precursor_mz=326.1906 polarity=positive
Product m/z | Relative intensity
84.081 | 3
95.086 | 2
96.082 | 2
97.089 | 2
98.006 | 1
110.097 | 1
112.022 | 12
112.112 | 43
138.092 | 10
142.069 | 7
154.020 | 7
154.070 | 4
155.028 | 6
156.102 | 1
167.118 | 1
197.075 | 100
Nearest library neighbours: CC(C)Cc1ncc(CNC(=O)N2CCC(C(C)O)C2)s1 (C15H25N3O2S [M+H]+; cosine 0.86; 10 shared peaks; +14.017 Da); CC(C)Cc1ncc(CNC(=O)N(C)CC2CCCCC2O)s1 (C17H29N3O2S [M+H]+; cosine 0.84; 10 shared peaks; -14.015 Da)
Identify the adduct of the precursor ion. [M+H]+
Formulas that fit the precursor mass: C11H22F3N7O (-1.4 ppm), C16H27N3O2S (+2.8 ppm), C11H28ClN7S (+5.5 ppm), C13H25F2N3O4 (+6.2 ppm); 26 CHNOPSFCl formulas within 10 ppm
Which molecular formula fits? C16H27N3O2S
Double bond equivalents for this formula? 5
SMILES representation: CC(C)Cc1ncc(CNC(=O)N2CCCC2C(C)(C)O)s1
Instrument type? Bruker timsTOF Pro 2
CE: 40 eV
Collision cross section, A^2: 182.2
